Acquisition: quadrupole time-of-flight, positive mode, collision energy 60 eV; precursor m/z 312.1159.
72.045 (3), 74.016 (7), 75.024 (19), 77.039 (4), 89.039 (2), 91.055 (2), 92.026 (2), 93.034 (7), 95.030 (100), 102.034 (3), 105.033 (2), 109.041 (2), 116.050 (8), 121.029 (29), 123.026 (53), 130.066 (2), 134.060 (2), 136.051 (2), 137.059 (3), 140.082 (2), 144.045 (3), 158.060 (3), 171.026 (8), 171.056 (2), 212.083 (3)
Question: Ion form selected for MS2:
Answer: [M+H]+
Question: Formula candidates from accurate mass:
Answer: C14H15F2N3O3 (+1.5 ppm), C11H20Cl2FN5 (+2.1 ppm), C12H12F3N7 (-6.4 ppm), C9H18FN5O4S (+7.3 ppm), C11H19F2N3O3S (-9.3 ppm); 38 CHNOPSFCl formulas within 10 ppm
Question: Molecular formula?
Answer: C14H15F2N3O3
Question: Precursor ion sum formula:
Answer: C14H16F2N3O3+
Question: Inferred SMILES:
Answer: COc1c(NC(=O)c2ccccc2OC(F)F)c(C)nn1C
